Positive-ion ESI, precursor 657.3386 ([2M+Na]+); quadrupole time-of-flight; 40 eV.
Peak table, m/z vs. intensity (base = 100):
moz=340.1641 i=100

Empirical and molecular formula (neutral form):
C17H23N3O3
Which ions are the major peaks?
340.1641 C17H23N3NaO3+
